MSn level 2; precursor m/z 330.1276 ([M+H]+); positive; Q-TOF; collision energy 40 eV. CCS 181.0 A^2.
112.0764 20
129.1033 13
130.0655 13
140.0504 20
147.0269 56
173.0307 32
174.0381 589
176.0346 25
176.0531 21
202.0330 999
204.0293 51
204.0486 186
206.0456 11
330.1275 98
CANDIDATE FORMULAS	C25H15N (-0.4 ppm), C17H19N3O2S (+1.6 ppm), C12H20ClN7S (+4.2 ppm), C13H25ClFNO3S (-7.4 ppm), C10H24N3O5PS (+8.8 ppm); 52 CHNOPSFCl formulas within 10 ppm
FORMULA	C17H19N3O2S
PRECURSOR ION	C17H20N3O2S+
SMILES	Cc1nc(-c2ccsc2)ccc1C(=O)N1CCC(C(N)=O)CC1
